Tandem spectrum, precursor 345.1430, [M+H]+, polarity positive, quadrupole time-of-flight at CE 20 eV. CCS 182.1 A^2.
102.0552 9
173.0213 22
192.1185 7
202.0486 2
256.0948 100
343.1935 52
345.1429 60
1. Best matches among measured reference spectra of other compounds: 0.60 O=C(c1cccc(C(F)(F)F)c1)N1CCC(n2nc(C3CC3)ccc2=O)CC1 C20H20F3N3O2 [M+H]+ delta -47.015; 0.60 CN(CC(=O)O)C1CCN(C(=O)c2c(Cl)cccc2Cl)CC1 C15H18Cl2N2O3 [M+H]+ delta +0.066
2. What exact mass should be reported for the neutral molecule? 344.1348
3. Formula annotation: C16H19F3N2O3
4. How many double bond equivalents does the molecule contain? 7
5. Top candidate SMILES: C(C(=O)O)N(C)C1CCN(C(=O)c2cccc(C(F)(F)F)c2)CC1
